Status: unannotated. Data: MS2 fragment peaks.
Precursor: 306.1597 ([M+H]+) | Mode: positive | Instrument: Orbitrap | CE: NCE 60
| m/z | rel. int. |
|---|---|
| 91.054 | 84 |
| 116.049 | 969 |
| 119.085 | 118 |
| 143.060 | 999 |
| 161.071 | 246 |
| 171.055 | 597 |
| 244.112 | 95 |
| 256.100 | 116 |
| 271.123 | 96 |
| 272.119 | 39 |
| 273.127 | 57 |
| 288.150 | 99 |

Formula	C19H19N3O
Smiles	Cc1cc(C)c(NC(=O)c2cc3ccccc3nc2N)c(C)c1
